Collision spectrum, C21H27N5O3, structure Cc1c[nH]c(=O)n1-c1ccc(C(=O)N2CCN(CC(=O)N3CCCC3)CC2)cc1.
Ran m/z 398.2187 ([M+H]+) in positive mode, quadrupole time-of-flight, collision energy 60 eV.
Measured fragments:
103.0547,3
104.0496,3 "C7H6N+"
118.0657,9 "C8H8N+"
130.0288,4 "C8H4NO+"
130.0655,16 "C9H8N+"
132.0449,8 "C8H6NO+"
145.0764,23 "C9H9N2+"
146.0602,5 "C9H8NO+"
158.0477,5
160.0394,3
173.0714,97 "C10H9N2O+"
201.0665,100 "C11H9N2O2+"
CCS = 212.8
